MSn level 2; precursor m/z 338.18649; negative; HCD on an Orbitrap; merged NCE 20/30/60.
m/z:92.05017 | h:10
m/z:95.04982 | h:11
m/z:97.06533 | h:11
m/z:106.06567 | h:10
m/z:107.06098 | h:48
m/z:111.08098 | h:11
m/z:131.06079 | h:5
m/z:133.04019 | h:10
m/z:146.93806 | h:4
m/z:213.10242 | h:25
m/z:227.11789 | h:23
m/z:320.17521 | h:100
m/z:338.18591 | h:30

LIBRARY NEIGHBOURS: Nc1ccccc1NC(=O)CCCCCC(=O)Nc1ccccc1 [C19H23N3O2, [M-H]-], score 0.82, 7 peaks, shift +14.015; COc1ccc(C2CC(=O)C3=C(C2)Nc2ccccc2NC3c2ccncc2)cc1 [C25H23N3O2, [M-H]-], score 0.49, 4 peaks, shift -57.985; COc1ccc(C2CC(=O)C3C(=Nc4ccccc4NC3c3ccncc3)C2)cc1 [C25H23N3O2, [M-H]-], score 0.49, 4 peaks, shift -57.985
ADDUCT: [M-H]-
FORMULA: C20H25N3O2
FRAGMENTS: 320.17521 C20H22N3O-; 227.11789 C14H15N2O-; 111.08098 C7H11O-; 107.06098 C6H7N2-; 95.04982 C6H7O-
